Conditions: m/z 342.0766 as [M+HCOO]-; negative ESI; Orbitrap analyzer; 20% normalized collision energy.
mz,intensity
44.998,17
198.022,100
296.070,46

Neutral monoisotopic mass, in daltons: 297.0783
Which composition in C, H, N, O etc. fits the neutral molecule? C12H15N3O4S
Sum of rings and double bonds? 7
Can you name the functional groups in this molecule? amide, lactam, sulfonamide, benzene ring, piperazine
Structure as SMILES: CNC(=O)c1cccc(S(=O)(=O)N2CCNC(=O)C2)c1
